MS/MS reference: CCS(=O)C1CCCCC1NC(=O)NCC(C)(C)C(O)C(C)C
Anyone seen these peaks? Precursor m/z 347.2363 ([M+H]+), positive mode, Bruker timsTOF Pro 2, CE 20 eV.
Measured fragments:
98.097:8[C6H12N+] 128.144:3[C8H18N+] 146.155:26[C8H20NO+] 176.111:100[C8H18NOS+] 178.108:5 202.090:12[C9H16NO2S+] 269.223:3[C15H29N2O2+] 347.237:18[C17H35N2O3S+]
Ion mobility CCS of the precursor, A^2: 185.4
